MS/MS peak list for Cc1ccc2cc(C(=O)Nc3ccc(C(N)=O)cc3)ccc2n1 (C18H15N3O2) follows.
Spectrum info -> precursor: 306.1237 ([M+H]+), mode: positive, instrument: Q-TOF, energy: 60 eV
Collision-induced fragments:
 m/z (Th)    I(rel)       ion
   77.038       3.7     C6H5+
   89.039       2.8     C7H5+
   90.046       2.2
  107.061       2.8   C6H7N2+
  115.055      78.6
  128.050      21.2    C9H6N+
  140.050       3.7   C10H6N+
  141.059       2.9   C10H7N+
  142.066      59.1   C10H8N+
  143.074     100.0   C10H9N+
  170.060      10.1  C11H8NO+
